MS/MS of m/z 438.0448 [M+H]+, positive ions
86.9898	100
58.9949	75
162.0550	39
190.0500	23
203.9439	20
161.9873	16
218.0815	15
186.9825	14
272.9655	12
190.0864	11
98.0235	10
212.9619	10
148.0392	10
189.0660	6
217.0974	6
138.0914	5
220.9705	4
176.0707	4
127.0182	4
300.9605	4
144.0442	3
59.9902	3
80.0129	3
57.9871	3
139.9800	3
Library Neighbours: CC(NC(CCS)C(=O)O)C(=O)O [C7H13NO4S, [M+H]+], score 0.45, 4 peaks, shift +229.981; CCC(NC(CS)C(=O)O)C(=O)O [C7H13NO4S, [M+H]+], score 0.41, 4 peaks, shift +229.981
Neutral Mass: 437.0368
Formula: C19H17Cl2N3O3S
Precursor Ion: C19H18Cl2N3O3S+
Smiles: CCOc1ccc(NC(=O)C2CC(=O)N=C(Nc3ccc(Cl)c(Cl)c3)S2)cc1
Instrument: Orbitrap ID-X
Collision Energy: 60% (normalized)
